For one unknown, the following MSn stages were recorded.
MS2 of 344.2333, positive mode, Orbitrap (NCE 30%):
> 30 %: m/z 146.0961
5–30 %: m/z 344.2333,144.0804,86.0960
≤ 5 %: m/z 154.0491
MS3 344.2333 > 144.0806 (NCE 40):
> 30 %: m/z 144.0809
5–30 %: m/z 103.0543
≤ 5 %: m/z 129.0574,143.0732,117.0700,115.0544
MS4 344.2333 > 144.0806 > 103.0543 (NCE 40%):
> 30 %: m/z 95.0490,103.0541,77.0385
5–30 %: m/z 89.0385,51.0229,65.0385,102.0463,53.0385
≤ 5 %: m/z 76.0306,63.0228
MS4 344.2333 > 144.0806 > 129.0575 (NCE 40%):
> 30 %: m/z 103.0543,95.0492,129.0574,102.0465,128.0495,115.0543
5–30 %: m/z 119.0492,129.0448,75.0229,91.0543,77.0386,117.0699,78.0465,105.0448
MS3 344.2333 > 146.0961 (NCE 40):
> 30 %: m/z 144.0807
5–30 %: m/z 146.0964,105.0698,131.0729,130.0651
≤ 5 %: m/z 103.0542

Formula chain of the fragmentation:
C20H30N3O2+ -(C10H20N2O2)-> C10H10N+ -(C2H3N)-> C8H7+
C20H30N3O2+ -(C10H20N2O2)-> C10H10N+ -(CH3)-> C9H7N+
C20H30N3O2+ -(C10H18N2O2)-> C10H12N+
ADDUCT: [M+H]+
FORMULA: C20H29N3O2
SMILES: CC(C)C(=O)N1CCC(C(=O)NC2CN(C)Cc3ccccc32)CC1
